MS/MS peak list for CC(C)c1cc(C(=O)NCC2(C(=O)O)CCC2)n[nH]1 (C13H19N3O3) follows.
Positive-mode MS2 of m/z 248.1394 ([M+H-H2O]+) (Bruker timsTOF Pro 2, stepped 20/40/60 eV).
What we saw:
large (> 30 %) at m/z 137.072 [C7H9N2O+].
medium (5–30 %) at m/z 94.053 [C5H6N2+], 113.061 [C6H9O2+], 122.048 [C6H6N2O+], 122.058, 136.089 [C7H10N3+], 202.135 [C12H16N3+], 204.091 [C11H12N2O2+].
small (≤ 5 %) at m/z 220.146 [C12H18N3O+].
CCS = 164.6
